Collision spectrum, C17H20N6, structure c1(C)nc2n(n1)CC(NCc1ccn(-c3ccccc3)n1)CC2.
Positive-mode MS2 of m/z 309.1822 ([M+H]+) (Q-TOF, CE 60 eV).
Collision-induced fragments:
strong (>30%): 77.039 103.055 116.050 117.058 130.066 157.077
medium (5-30%): 89.039 90.046 104.051 128.050 129.057 155.061 156.069
weak (<5%): 128.063 140.051 142.053
Collision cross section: 171.5
